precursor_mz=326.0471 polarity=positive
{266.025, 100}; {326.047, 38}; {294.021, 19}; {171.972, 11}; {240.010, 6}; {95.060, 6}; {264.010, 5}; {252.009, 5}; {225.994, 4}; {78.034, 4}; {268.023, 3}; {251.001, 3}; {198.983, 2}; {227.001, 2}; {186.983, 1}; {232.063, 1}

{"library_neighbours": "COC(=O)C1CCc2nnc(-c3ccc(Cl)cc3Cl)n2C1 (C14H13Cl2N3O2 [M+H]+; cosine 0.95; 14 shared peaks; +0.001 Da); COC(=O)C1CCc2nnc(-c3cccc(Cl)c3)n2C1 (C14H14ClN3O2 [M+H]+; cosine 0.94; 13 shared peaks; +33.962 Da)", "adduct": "[M+H]+", "formula": "C14H13Cl2N3O2", "fragments": "294.021 C13H10Cl2N3O+; 266.025 C12H10Cl2N3+; 264.010 C12H8Cl2N3+; 252.009 C11H8Cl2N3+; 240.010 C10H8Cl2N3+; 225.994 C9H6Cl2N3+", "smiles": "COC(=O)C1CCc2nnc(-c3cc(Cl)ccc3Cl)n2C1", "instrument": "Bruker timsTOF Pro 2", "collision_energy": "40 eV", "ccs": "169.3"}
